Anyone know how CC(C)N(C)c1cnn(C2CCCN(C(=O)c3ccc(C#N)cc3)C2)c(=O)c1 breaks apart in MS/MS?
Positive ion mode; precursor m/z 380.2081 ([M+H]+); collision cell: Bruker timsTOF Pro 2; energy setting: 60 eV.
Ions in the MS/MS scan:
big peaks [30-100%]: 130.030 [C8H4NO+]; 102.034 [C7H4N+] | mid-size peaks [5-30%]: 126.067 [C5H8N3O+] | small peaks [0-5%]: 168.114 [C8H14N3O+]; 120.045 [C7H6NO+]
Collision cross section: 199.3
